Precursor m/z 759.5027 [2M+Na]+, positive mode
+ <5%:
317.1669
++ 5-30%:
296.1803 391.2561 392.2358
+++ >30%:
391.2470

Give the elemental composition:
C22H32N4O
Determine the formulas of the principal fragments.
391.2470 C22H32N4NaO+
SMILES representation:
CC1CCC(NC(=O)C(C)N2CCCN(c3ccccc3C#N)CC2)CC1
Instrument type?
Bruker timsTOF Pro 2
CE:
stepped 20/40/60 eV
CCS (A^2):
283.1
